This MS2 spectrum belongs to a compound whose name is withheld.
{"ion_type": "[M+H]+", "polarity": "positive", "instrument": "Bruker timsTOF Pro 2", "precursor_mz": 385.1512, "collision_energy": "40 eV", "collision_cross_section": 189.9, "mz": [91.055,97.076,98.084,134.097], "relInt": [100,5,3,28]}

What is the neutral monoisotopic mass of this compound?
384.1432
Precursor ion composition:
C17H23F2N4O2S+
What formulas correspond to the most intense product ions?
134.097 C9H12N+, 97.076 C5H9N2+, 91.055 C7H7+
What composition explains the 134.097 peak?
C9H12N+
Q: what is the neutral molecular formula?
C17H22F2N4O2S
What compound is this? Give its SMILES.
CC1CN(Cc2ccccc2)CCN1S(=O)(=O)c1cnn(CC(F)F)c1
